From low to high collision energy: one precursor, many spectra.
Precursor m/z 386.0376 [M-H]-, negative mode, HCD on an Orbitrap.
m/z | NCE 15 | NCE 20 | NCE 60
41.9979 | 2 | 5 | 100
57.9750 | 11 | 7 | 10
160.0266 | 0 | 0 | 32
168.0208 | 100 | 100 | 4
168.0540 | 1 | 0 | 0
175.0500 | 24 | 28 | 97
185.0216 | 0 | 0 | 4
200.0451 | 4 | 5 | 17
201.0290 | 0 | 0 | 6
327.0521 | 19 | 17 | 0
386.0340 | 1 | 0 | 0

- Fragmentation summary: 175.0500 C9H7N2O2-, 160.0266 C8H4N2O2-, 41.9979 CNO-
- What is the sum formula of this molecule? C18H14ClN3O3S
- Identity: N-(3-chloro-4-methylbenzoyl)-N'-(2-methyl-1,3-dioxo-2,3-dihydro-1H-isoindol-5-yl)thiourea
- SMILES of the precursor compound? Cc1ccc(C(=O)NC(=S)Nc2ccc3c(c2)C(=O)N(C)C3=O)cc1Cl
